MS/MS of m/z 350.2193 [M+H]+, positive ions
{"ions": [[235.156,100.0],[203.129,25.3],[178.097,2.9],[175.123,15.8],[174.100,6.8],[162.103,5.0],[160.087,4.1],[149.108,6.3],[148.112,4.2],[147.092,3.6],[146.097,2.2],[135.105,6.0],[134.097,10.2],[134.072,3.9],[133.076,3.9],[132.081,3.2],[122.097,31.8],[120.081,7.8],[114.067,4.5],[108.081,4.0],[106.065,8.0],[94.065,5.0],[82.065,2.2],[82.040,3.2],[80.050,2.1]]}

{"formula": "C17H27N5O3", "fragments": "235.156 C12H19N4O+, 203.129 C11H15N4+, 122.097 C8H12N+", "smiles": "COCc1n[nH]c(C2CN(CC(=O)N3CCOCC3)CC2C2CC2)n1", "instrument": "Bruker timsTOF Pro 2", "collision_energy": "40 eV", "ccs": "190.5"}
